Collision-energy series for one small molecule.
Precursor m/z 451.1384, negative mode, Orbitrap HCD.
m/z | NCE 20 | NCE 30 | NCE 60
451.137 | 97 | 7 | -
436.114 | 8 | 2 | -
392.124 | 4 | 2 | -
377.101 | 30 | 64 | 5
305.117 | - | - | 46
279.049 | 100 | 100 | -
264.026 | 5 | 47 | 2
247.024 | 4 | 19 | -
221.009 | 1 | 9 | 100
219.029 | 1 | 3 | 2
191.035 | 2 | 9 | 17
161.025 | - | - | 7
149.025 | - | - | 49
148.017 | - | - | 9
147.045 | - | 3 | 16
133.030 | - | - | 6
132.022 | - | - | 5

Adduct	[M-H]-
Formula	C25H24O8
Smiles	COC(=O)C1(Cc2ccc3c(c2)C=CC(C)(C)O3)OC(=O)C(OC)=C1c1ccc(O)c(O)c1
